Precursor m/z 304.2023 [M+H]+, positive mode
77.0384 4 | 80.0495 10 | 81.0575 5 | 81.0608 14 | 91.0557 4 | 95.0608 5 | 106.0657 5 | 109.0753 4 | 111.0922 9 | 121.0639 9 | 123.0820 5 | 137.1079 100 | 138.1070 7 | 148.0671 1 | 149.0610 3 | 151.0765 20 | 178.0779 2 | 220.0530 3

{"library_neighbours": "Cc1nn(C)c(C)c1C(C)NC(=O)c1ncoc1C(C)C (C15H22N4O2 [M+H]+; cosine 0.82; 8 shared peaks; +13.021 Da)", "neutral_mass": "303.1947", "formula": "C17H25N3O2", "precursor_ion": "C17H26N3O2+", "fragments": "151.0765 C9H11O2+; 137.1079 C8H13N2+; 80.0495 C5H6N+", "diagnostic_ions": "91.0557 = benzyl/tropylium, 77.0384 = phenyl", "smiles": "COc1ccc(OC)c(CNC(C)c2c(C)nn(C)c2C)c1", "instrument": "Bruker timsTOF Pro 2", "collision_energy": "40 eV", "ccs": "256.2"}
